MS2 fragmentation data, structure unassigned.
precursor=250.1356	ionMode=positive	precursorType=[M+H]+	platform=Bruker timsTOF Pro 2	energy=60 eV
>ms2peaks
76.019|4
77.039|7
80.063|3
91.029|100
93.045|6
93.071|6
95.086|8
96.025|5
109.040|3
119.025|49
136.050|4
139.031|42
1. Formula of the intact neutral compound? C13H16FN3O
2. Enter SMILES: O=C(Nc1cccnc1F)N1CC2CCCCC21
